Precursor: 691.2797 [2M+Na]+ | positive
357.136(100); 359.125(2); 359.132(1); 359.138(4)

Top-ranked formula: C16H22N4O2S
MS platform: Bruker timsTOF Pro 2
Collision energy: 20 eV
CCS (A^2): 263.3
